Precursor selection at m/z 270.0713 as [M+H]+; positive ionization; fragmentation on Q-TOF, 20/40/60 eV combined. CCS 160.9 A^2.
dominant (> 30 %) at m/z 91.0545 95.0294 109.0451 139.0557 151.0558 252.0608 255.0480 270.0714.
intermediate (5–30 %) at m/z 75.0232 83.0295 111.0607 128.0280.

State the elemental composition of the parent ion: C11H13FN3O2S+. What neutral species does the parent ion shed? CH3 (a methyl radical) to 255.0480. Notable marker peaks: 109.0451 = fluorobenzyl. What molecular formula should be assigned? C11H12FN3O2S. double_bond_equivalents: 7. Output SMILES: n1cn(CCOc2ccc(F)cc2)c(S(C)=O)n1.
